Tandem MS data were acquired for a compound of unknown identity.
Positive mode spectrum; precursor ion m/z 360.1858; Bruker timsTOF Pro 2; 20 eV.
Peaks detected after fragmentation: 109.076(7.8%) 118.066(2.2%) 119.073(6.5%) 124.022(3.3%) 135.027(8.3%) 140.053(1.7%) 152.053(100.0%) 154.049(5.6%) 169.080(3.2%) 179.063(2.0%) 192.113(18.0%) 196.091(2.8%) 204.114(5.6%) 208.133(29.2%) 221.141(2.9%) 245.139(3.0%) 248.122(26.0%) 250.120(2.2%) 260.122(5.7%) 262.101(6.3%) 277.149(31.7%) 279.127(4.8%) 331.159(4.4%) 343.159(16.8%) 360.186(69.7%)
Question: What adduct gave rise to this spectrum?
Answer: [M+H]+
Question: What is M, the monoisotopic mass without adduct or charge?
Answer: 359.1780
Question: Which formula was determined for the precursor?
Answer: C18H26N5OS+
Question: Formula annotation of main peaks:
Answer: 277.149 C14H21N4S+; 208.133 C10H16N4O+; 152.053 C8H10NS+
Question: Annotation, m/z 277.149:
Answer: C14H21N4S+
Question: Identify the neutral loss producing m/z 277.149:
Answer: C4H5NO
Question: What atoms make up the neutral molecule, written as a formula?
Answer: C18H25N5OS
Question: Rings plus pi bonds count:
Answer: 9
Question: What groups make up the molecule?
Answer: lactam; secondary amine; pyrazole; thiazole
Question: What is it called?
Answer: (5R,6S)-5-{[(2-cyclobutyl-1,3-thiazol-5-yl)methyl]amino}-6-(1-ethyl-1H-pyrazol-4-yl)piperidin-2-one
Question: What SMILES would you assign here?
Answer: C1(=O)CCC(NCc2cnc(C3CCC3)s2)C(c2cnn(CC)c2)N1
